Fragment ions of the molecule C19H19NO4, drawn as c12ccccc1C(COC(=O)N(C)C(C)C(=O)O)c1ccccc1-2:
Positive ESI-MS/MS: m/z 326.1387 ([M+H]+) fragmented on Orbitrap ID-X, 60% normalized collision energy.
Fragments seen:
178.0779 100 C14H10+
179.0857 91 C14H11+
58.0649 54 C3H8N+
177.0699 3 C14H9+
